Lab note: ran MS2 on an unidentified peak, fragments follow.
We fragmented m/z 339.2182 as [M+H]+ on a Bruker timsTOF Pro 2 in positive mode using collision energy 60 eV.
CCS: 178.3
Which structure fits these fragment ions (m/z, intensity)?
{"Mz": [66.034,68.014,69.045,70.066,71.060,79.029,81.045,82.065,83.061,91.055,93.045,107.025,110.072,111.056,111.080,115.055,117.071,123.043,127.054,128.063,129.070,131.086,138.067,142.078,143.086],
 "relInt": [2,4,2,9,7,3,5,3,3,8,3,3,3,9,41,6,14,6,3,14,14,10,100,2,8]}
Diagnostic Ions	91.055 = benzyl/tropylium; 70.066 = pyrrolinium (proline/pyrrolidine immonium)
Formula	C20H26N4O
Rdbe	10
Groups	amide, benzene ring, pyrrolidine, pyrazole
Smiles	c1(N)c(C(=O)N2CCCC2C2CCCc3ccccc32)c(C)nn1C
